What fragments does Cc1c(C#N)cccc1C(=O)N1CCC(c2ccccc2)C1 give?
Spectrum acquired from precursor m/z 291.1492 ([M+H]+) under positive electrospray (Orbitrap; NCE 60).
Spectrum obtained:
89.0383 135
91.0539 447
103.0539 35
115.0540 21
116.0491 999
129.0696 70
130.0649 23
131.0853 83
144.0441 801
